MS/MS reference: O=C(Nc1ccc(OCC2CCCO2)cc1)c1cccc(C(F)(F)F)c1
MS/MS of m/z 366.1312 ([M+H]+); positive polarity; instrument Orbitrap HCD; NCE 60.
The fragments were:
strong (>30%): 43.0177 [C2H3O+] 57.0697 [C4H9+] 67.0539 [C5H7+] 173.0204 [C8H4F3O+]
medium (5-30%): 55.0540 [C4H7+] 57.0333 [C3H5O+] 65.0383 [C5H5+] 85.0644 [C5H9O+] 126.0367 145.0255 [C7H4F3+]
weak (<5%): 41.0385 [C3H5+] 53.0020 [C3HO+] 93.0569 [C6H7N+] 99.0259 108.0439 [C6H6NO+] 282.0732 [C14H11F3NO2+]
